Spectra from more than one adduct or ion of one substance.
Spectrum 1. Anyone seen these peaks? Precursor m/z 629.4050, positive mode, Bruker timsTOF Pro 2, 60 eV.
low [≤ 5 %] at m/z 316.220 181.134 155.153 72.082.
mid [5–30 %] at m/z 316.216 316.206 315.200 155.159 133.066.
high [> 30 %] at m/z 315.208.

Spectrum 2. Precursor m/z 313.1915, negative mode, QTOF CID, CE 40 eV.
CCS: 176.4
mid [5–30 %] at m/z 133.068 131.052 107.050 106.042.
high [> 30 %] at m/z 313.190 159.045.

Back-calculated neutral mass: 314.1989 from 629.4050 as [2M+H]+; 314.1988 from 313.1915 as [M-H]-.
Formula: C19H26N2O2
Fragments: from the [2M+H]+ precursor, 315.208 C19H27N2O2+; 155.153 C9H19N2+; 133.066 C9H9O+
Smiles: CN1CCC2(CC1)CCN(C(=O)C1CC1c1cccc(O)c1)C2
